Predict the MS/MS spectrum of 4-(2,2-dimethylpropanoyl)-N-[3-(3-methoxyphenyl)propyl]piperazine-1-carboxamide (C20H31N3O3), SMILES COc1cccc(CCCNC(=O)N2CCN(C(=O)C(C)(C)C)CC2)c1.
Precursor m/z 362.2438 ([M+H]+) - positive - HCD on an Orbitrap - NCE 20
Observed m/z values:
Faint (0-5%) at m/z 85.076 [C4H9N2+] 113.071 [C5H9N2O+] 260.176 [C15H22N3O+] 362.245 [C20H32N3O3+].
Intense (30-100%) at m/z 57.070 [C4H9+] 87.091 [C4H11N2+] 171.149 [C9H19N2O+].
